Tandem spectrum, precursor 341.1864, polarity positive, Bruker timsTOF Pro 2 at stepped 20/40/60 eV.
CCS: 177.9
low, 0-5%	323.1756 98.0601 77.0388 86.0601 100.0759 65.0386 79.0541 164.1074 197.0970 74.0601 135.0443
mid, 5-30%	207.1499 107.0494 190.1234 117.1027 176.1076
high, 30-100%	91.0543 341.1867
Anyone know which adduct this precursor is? [M+H]+
Give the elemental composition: C20H24N2O3
In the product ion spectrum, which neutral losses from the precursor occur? H2O (water) to 323.1756
Key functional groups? amide, phenol, tertiary amine, benzene ring, morpholine
Best-matching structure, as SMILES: O=C(Cc1ccccc1O)NCC1CN(Cc2ccccc2)CCO1
